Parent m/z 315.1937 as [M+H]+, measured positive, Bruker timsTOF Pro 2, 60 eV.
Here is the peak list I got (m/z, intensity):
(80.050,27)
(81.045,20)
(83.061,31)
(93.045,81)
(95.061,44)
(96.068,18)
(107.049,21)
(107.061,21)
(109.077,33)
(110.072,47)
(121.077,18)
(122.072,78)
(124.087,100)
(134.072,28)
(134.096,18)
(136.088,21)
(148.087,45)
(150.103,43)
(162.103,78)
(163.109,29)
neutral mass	314.1855
precursor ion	C16H23N6O+
fragments	162.103 C9H12N3+, 150.103 C8H12N3+, 148.087 C8H10N3+, 124.087 C6H10N3+, 122.072 C6H8N3+, 110.072 C5H8N3+, 95.061 C5H7N2+, 93.045 C5H5N2+
formula	C16H22N6O
rdbe	9
groups	amide; piperidine; pyrazole
smiles	Cc1cnc(C(=O)NC2CCCN(c3cc(C)nn3C)C2)cn1
